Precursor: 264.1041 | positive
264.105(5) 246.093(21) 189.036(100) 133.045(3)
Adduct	[M+H]+
Formula	C14H14FNO3
Neutral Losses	H2O (water) to 246.093
Smiles	c1(F)ccccc1-c1ccc(C(=O)NCC(C)O)o1
Instrument	Bruker timsTOF Pro 2
Collision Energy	20 eV
